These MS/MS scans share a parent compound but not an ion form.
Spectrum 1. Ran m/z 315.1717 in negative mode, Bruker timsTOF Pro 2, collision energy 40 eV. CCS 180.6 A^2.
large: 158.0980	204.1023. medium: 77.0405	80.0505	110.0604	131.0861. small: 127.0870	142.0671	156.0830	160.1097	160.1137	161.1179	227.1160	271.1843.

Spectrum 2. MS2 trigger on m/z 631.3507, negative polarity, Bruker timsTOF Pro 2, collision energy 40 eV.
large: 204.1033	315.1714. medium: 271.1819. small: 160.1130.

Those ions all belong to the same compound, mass 316.1790 from 315.1717 as [M-H]-, 316.1790 from 631.3507 as [2M-H]-.
- Which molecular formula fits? C18H24N2O3
- Write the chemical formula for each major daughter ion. from the [2M-H]- precursor, 315.1714 C18H23N2O3-, 271.1819 C17H23N2O-, 204.1033 C12H14NO2-, 160.1130 C11H14N-
- Inferred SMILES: CC1CC1CNC(=O)N1CCC(c2ccccc2C(=O)O)CC1
- Common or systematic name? 2-(1-{[(2-methylcyclopropyl)methyl]carbamoyl}piperidin-4-yl)benzoic acid
